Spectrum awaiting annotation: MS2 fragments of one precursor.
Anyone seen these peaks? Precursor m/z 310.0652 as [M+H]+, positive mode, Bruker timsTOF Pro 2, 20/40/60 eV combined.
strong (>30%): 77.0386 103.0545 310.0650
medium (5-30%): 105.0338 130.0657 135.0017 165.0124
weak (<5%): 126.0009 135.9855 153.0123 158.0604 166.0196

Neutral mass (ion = [M+H]+): 310.0652 - 1.0073 = 309.0579 Da.
formula_candidates=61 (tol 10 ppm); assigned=C16H11N3O2S; error=+2.3 ppm; rdbe=13
Going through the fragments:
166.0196 C7H6N2OS+, loss of C9H6NO
165.0124 C7H5N2OS+, loss of C9H7NO
158.0604 C10H8NO+, loss of C6H4N2OS
153.0123 C6H5N2OS+, loss of C10H7NO
135.9855 C6H2NOS+, loss of C10H10N2O
135.0017 C6H3N2S+, loss of C10H9NO2
130.0657 C9H8N+, loss of C7H4N2O2S
77.0386 C6H5+, loss of C10H7N3O2S; phenyl
Structural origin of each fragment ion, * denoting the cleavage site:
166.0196 *Cn1cnc2ccsc2c1=O
165.0124 *Cn1cnc2ccsc2c1=O
158.0604 *Cc1cc(-c2ccccc2)on1
153.0123 *n1cnc2ccsc2c1=O
Everything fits c1(=O)c2sccc2ncn1Cc1cc(-c2ccccc2)on1, a C16H11N3O2S molecule.
